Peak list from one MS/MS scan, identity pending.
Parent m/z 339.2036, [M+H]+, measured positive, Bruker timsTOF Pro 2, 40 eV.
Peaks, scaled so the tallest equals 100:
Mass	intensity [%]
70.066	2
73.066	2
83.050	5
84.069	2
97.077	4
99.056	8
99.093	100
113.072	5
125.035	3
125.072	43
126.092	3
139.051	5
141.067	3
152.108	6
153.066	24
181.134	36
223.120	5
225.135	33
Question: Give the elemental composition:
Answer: C16H26N4O4
Question: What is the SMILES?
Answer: COC(C)(C)CC(=O)N1CCN(CC(=O)Nc2cc(C)on2)CC1
Question: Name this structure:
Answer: 2-[4-(3-methoxy-3-methylbutanoyl)piperazin-1-yl]-N-(5-methyl-1,2-oxazol-3-yl)acetamide
